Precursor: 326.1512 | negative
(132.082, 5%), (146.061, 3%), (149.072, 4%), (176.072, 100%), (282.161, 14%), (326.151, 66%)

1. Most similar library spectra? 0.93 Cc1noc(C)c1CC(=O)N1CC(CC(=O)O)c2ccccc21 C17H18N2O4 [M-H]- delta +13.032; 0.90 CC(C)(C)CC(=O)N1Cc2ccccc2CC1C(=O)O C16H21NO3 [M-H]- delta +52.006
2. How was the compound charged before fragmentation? [M-H]-
3. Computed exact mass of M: 327.1583
4. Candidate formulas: C18H21N3O3 (+0.6 ppm), C15H22FN3O4 (-2.9 ppm), C13H21F4N3O2 (+4.5 ppm), C18H24ClF2N (+5.9 ppm), C9H26N7O2PS (-6.6 ppm); 37 CHNOPSFCl formulas within 10 ppm
5. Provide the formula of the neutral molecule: C18H21N3O3
6. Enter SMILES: Cc1nn(C)c(C)c1CC(=O)N1CC(CC(=O)O)c2ccccc21
7. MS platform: Bruker timsTOF Pro 2
8. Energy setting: 20 eV
9. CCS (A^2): 176.2
